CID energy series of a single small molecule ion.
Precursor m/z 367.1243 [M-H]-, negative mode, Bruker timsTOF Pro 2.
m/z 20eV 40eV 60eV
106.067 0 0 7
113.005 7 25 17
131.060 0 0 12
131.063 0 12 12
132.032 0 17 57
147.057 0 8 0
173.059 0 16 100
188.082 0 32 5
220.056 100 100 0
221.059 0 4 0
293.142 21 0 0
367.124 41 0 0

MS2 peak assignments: 220.056 C10H10N3OS-, 188.082 C10H10N3O-. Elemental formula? C19H20N4O2S. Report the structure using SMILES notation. COc1ccc(-n2c(C)nnc2SCC(=O)Nc2ccc(C)cc2)cc1.
